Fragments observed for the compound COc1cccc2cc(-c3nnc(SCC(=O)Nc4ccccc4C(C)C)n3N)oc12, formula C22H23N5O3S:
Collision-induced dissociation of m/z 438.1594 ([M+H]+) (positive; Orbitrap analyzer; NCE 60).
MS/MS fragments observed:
174.0550:100 173.0471:78 247.0415:27 59.9899:26[CH2NS+] 263.0601:24 175.0390:23 134.0597:21[C8H8NO+] 215.0690:20 106.0647:16[C7H8N+] 275.0603:12 201.0658:11 303.0560:10 143.0728:9[C10H9N+] 229.0608:9 231.0879:9[C11H11N4O2+] 132.0441:8[C8H6NO+]
